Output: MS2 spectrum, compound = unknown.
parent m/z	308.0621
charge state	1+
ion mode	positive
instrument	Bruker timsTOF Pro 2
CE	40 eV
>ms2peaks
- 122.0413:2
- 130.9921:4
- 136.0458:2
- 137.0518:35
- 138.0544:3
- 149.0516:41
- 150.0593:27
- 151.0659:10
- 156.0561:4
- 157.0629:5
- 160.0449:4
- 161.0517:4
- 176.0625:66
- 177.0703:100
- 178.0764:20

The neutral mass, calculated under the [M+H]+ assumption, is 308.0621 - 1.0073 = 307.0548 Da.
Formula: C12H10FN5O2S, +2.9 ppm, RDBE 10 (one of 63 candidates at 10 ppm).
Reading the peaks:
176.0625 C9H7FN3+, loss of C3H4N2O2S
161.0517 C9H6FN2+, loss of C3H5N3O2S
156.0561 C9H6N3+, loss of C3H5FN2O2S
130.9921 C3H3N2O2S+, loss of C9H8FN3
Fragment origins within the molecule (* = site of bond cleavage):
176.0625 *Nc1cc(F)ccc1-n1cccn1
161.0517 *c1cc(F)ccc1-n1cccn1
156.0561 *Nc1cc(*)ccc1-n1cccn1
130.9921 *S(=O)(=O)c1cn[nH]c1
ID: O=S(=O)(Nc1cc(F)ccc1-n1cccn1)c1cn[nH]c1  FORMULA: C12H10FN5O2S
